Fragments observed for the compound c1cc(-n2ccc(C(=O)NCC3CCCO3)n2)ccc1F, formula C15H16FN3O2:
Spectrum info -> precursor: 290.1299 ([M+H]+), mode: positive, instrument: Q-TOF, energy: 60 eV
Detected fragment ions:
MZ,intensity
95.030,192
107.030,363
114.034,150
134.041,1000
141.045,185
160.044,503
189.047,421
CCS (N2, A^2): 166.9
